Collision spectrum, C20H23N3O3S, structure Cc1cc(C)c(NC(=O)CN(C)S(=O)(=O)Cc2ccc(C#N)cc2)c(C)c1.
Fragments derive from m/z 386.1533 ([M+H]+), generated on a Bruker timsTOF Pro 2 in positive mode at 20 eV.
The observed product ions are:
strong (>30%): 116.050 [C8H6N+] 159.092 [C10H11N2+] 322.192
medium (5-30%): 191.119 [C11H15N2O+] 205.134 [C12H17N2O+] 251.155 253.101 386.153 [C20H24N3O3S+]
CCS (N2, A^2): 187.7
